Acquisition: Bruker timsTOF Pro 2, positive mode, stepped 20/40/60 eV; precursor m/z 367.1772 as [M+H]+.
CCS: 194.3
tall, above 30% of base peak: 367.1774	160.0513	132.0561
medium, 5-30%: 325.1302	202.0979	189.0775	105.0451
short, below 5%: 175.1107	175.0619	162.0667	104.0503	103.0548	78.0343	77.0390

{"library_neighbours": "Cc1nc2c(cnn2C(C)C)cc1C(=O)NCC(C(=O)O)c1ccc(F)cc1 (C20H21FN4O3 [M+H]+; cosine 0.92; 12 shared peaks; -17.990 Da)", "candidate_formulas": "C20H22N4O3 (+2.0 ppm), C10H20F2N10O3 (+3.1 ppm), C15H28F2N4S2 (-6.6 ppm), C10H23ClF4N8 (+7.9 ppm), C17H32Cl2N2S (+9.8 ppm); 66 CHNOPSFCl formulas within 10 ppm", "formula": "C20H22N4O3", "smiles": "c1(C(=O)NCC(C(=O)O)c2ccccc2)cc2cnn(C(C)C)c2nc1C"}
